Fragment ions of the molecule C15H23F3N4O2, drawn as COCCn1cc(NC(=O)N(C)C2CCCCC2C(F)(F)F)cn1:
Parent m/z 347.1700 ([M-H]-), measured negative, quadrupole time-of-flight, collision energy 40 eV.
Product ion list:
less abundant | 230.1298 [C13H16N3O-] 229.1110 201.0898 172.0875 166.0613 [C7H8N3O2-] 139.0507 [C6H7N2O2-] 118.0653 [C8H8N-] 108.0207 [C4H2N3O-] 92.0503 [C6H6N-] 81.0339 [C5H5O-]
abundant | 140.0862 [C8H11FN-] 120.0816 [C8H10N-]
CCS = 185.1
